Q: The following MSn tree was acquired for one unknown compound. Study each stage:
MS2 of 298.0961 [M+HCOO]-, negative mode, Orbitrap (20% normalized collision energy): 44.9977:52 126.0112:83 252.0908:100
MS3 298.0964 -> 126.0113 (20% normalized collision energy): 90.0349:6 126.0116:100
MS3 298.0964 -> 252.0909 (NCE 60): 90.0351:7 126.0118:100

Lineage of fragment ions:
C13H17ClN3O3- -(C7H12N2O3)-> C6H5ClN-
C13H17ClN3O3- -(CH2O2)-> C12H15ClN3O-
- Which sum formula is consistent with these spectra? C12H16ClN3O
- In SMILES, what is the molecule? O=C(Nc1cccc(Cl)c1)NC1CCNCC1
